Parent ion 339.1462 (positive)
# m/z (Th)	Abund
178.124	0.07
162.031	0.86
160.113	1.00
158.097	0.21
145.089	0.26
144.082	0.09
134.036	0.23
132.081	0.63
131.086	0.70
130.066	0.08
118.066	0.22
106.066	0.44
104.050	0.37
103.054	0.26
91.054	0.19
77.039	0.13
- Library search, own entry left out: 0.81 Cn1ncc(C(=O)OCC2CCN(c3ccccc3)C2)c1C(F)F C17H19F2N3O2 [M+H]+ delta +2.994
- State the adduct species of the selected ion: [M+H]+
- Formulas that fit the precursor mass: C11H18N10OS (+1.0 ppm), C9H20FN8O3P (+2.7 ppm), C18H18N4O3 (+3.1 ppm), C13H19ClN8O (+5.6 ppm); 51 CHNOPSFCl formulas within 10 ppm
- What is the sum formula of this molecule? C18H18N4O3
- Proposed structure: O=C(OCC1CCN(c2ccccc2)C1)c1ccc2n[nH]c(=O)n2c1
- Which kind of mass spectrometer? Bruker timsTOF Pro 2
- CE: 40 eV
- CCS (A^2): 182.8
